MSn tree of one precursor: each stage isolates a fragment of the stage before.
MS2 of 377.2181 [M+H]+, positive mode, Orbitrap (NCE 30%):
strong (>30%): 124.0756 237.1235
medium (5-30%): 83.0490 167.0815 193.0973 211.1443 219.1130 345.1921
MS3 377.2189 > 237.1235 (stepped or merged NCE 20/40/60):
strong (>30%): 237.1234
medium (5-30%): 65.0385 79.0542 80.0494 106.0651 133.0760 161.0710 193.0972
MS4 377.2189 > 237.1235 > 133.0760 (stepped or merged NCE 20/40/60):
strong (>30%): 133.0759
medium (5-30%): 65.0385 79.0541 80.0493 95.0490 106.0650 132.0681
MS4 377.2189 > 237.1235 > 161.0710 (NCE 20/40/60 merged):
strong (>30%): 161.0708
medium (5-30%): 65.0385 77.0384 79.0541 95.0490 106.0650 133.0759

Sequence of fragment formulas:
C19H29N4O4+ -(C7H12N2O)-> C12H17N2O3+ -(C4H8O3)-> C8H9N2+
C19H29N4O4+ -(C7H12N2O)-> C12H17N2O3+ -(C3H8O2)-> C9H9N2O+
Deduce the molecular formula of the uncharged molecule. C19H28N4O4. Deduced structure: COCCn1nc2c(c1C(=O)NCCc1nc(C)oc1C)CC(C)OC2C.
